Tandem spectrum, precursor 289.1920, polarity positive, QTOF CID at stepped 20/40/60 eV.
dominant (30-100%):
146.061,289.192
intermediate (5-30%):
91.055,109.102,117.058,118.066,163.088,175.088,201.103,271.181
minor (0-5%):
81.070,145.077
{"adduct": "[M+H]+", "formula": "C17H24N2O2", "smiles": "CC(C)C(O)C1(CNC(=O)c2cccnc2C2CC2)CC1"}
